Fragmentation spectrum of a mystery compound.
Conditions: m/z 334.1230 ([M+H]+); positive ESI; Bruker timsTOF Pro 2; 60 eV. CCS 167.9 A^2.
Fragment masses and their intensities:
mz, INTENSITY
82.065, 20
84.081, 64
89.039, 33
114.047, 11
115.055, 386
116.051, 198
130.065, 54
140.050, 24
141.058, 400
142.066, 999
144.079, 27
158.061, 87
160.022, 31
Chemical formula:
C16H19N3O3S
Structural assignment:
Cc1ccc2cccnc2c1S(=O)(=O)N1CCCC(C(N)=O)C1
